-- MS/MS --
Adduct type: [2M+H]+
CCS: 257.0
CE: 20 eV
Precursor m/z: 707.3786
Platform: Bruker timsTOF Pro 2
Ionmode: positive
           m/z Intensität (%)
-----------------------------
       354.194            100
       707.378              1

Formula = C19H23N5O2
Precursor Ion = C38H47N10O4+
